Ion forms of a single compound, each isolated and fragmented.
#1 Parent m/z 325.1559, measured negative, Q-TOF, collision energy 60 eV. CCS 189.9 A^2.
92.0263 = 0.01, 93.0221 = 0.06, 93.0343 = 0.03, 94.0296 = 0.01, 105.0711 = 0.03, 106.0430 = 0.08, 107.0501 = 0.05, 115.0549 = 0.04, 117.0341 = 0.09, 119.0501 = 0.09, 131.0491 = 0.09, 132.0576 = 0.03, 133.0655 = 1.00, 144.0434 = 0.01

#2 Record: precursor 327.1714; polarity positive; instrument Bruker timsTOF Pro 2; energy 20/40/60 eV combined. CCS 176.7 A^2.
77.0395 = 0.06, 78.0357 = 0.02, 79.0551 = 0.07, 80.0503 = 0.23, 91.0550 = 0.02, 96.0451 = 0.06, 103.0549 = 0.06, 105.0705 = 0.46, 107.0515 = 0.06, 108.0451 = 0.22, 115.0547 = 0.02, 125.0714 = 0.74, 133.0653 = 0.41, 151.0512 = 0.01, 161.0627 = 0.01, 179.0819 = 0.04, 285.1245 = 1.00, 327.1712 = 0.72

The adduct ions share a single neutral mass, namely 326.1632 from 325.1559 as [M-H]-, 326.1641 from 327.1714 as [M+H]+.
1. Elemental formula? C19H22N2O3
2. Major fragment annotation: from the [M-H]- precursor, 133.0655 C9H9O-, 131.0491 C9H7O-, 119.0501 C8H7O-, 117.0341 C8H5O-, 106.0430 C7H6O-
3. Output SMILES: CCCOc1cc(CNC(=O)C2COc3ccccc3C2)ccn1
